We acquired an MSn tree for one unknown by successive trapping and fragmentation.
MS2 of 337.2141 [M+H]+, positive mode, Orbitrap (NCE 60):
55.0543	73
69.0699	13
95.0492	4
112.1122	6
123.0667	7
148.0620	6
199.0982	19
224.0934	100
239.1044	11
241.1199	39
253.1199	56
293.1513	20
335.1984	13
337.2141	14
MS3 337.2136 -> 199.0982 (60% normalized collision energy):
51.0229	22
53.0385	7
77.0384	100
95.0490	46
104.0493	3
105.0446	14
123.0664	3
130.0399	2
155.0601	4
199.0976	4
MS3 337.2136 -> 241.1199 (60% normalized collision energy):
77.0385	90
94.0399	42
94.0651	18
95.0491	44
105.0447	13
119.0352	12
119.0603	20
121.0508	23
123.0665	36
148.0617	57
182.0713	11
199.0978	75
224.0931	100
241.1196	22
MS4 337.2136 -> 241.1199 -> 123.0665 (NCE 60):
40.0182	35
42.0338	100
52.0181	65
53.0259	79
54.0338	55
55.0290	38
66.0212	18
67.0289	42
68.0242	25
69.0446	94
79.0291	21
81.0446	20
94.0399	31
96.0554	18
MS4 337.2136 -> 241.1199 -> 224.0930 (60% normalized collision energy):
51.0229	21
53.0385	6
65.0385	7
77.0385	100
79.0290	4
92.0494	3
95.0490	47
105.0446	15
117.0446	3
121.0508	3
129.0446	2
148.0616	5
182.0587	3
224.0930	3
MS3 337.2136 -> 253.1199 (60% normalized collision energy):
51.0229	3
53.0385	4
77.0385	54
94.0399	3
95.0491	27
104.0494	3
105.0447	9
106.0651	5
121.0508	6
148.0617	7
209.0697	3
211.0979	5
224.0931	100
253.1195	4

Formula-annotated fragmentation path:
C19H25N6+ -(C8H14N2)-> C11H11N4+
C19H25N6+ -(C7H12)-> C12H13N6+ -(H3N)-> C12H10N5+
C19H25N6+ -(C6H12)-> C13H13N6+
Formula: C19H24N6
Smiles: CC1CC(C)CN(c2nc(Nc3ccccc3)c3cnn(C)c3n2)C1
